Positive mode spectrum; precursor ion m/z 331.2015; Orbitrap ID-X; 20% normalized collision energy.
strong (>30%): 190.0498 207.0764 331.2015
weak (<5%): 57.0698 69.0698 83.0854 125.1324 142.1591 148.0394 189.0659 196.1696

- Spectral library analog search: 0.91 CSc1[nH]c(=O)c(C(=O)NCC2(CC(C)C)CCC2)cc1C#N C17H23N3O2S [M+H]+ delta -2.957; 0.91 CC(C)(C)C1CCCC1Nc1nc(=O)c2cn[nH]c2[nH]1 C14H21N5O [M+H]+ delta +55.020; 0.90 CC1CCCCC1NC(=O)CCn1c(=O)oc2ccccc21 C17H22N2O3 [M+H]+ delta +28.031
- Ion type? [M+H]+
- What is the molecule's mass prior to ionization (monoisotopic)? 330.1943
- Anyone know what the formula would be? C19H26N2O3
- Give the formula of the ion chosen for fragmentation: C19H27N2O3+
- Annotated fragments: 207.0764 C10H11N2O3+, 190.0498 C10H8NO3+, 189.0659 C10H9N2O2+, 148.0394 C8H6NO2+, 69.0698 C5H9+
- Is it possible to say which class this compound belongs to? Benzoxazoles / Benzoxazolones
- Which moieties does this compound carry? amide; benzene ring
- Which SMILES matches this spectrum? CC1CC(NC(=O)CCn2c(=O)oc3ccccc32)CC(C)(C)C1
